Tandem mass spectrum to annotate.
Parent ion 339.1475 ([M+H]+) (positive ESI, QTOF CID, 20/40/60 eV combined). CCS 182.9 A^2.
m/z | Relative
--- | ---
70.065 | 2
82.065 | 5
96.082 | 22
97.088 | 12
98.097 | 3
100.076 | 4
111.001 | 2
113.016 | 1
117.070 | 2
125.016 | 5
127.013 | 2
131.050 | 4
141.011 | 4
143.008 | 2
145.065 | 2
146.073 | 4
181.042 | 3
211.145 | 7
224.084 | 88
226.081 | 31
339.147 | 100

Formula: C17H23ClN2O3
Groups: amide; tertiary amine; benzene ring; piperidine; morpholine; aryl chloride
Smiles: C1(Oc2ccccc2Cl)CCN(CC(=O)N2CCOCC2)CC1
Name: 2-[4-(2-chlorophenoxy)piperidin-1-yl]-1-(morpholin-4-yl)ethan-1-one
